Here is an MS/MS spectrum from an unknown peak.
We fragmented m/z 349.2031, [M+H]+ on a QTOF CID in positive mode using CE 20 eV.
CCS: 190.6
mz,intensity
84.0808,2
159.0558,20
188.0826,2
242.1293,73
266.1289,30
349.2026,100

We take [M+H]+, so the intact neutral weighs 349.2031 - 1.0073 = 348.1958 Da.
Got 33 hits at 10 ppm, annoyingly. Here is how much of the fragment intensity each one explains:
C13H26ClFN8 +1.5 ppm, 100%
C21H24N4O +2.3 ppm, 100%
C16H24F4N4 +6.1 ppm, 82%
C14H21FN10 +6.8 ppm, 82%
Tied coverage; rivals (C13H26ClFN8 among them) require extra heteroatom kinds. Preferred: C21H24N4O, +2.3 ppm, RDBE 12.
Assign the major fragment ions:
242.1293 C14H16N3O+, loss of C7H9N
159.0558 C9H7N2O+, loss of C12H18N2
Substructure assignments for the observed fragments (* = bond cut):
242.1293 *C1CCN(C(=O)c2cn3ccc(C)cc3n2)CC1
159.0558 *C(=O)c1cn2ccc(C)cc2n1
Spectrum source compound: Cc1ccn2cc(C(=O)N3CCC(Nc4ccccc4C)CC3)nc2c1, C21H24N4O.
